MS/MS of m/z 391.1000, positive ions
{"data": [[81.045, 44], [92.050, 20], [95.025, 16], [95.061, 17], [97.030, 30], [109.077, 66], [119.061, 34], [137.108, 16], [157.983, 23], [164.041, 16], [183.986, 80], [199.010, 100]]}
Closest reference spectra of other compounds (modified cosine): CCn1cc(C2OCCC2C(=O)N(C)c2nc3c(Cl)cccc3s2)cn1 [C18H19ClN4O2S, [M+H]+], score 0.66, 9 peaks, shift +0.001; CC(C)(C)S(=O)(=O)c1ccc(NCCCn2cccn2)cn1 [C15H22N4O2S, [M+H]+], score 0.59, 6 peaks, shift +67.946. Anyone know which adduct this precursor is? [M+H]+. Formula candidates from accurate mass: C14H17F6N2O2P (-1.2 ppm), C18H19ClN4O2S (+2.6 ppm), C14H23N4O3PS2 (-5.6 ppm); 187 CHNOPSFCl formulas within 10 ppm. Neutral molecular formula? C18H19ClN4O2S. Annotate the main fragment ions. 199.010 C8H8ClN2S+, 183.986 C10H2NOS+, 164.041 C8H8N2S+, 119.061 C7H7N2+, 109.077 C6H9N2+, 95.061 C5H7N2+, 92.050 C6H6N+, 81.045 C4H5N2+. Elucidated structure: CCn1cc(C2OCCC2C(=O)N(C)c2nc3cccc(Cl)c3s2)cn1. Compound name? (2S,3S)-N-(7-chloro-1,3-benzothiazol-2-yl)-2-(1-ethyl-1H-pyrazol-4-yl)-N-methyloxolane-3-carboxamide. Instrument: Bruker timsTOF Pro 2. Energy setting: 60 eV. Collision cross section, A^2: 193.1.
